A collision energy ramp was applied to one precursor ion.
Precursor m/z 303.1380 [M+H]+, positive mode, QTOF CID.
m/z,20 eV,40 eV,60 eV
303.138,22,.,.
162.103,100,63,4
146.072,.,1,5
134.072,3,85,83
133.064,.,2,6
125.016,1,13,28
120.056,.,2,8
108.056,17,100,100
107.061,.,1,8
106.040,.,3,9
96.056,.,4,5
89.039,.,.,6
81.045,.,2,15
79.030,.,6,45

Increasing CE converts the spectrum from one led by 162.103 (C9H12N3+) to one led by 108.056 (C5H6N3+).
Identify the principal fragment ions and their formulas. 162.103 C9H12N3+; 134.072 C7H8N3+; 125.016 C7H6Cl+; 108.056 C5H6N3+; 81.045 C4H5N2+; 79.030 C4H3N2+. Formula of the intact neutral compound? C16H19ClN4. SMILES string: c1ccnc(N2CCC(NCc3ccccc3Cl)CC2)n1.
